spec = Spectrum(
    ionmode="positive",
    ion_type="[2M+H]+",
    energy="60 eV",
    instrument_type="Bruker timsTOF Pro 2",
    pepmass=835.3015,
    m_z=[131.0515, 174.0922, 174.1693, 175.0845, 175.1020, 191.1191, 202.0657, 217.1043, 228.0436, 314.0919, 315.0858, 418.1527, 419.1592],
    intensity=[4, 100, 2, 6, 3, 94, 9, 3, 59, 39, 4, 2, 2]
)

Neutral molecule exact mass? 417.1471
Chemical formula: C19H23N5O4S
Assigned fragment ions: 314.0919 C11H16N5O4S+, 191.1191 C11H15N2O+, 174.0922 C11H12NO+
Annotation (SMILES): CN(C)S(=O)(=O)c1ccc(NC(=O)N2CCNC(=O)CC2c2ccccc2)nc1
